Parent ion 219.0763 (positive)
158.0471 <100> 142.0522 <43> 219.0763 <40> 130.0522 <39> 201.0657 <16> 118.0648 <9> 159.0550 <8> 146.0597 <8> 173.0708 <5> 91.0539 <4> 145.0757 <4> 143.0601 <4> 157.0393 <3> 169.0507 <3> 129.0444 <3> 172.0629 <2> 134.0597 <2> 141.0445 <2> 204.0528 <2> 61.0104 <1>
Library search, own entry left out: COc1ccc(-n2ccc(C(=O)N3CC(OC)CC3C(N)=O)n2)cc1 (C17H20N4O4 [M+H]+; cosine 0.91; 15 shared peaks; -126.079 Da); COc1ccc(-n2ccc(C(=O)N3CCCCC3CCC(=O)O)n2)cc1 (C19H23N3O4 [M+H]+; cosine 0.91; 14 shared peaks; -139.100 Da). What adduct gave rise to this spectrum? [M+H]+. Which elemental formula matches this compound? C11H10N2O3. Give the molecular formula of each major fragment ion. 201.0657 C11H9N2O2+, 173.0708 C10H9N2O+, 159.0550 C9H7N2O+, 158.0471 C9H6N2O+, 145.0757 C9H9N2+, 142.0522 C9H6N2+, 130.0522 C8H6N2+, 91.0539 C7H7+. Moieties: carboxylic acid, methoxy, benzene ring, pyrazole. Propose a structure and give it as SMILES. COc1ccc(-n2ccc(C(=O)O)n2)cc1. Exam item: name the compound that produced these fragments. 1-(4-methoxyphenyl)-1H-pyrazole-3-carboxylic acid. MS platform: Orbitrap ID-X. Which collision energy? 45% (normalized).
